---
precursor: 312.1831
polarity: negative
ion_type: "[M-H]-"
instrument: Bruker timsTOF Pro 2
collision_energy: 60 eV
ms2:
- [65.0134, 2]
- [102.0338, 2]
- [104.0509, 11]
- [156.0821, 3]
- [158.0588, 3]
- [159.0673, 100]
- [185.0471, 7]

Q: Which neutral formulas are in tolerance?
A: C17H23N5O (+0.4 ppm), C9H25ClFN9 (-0.5 ppm), C11H25F2N5O3 (-6.9 ppm), C10H28N5O4P (+7.9 ppm), C17H28FNOS (+9.0 ppm); 18 CHNOPSFCl formulas within 10 ppm
Q: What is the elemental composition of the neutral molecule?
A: C17H23N5O
Q: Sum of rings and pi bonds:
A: 9
Q: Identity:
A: 1-(propan-2-yl)-N-[3-(pyridin-4-yl)-1H-pyrazol-5-yl]piperidine-4-carboxamide
Q: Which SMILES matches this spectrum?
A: CC(C)N1CCC(C(=O)Nc2cc(-c3ccncc3)n[nH]2)CC1
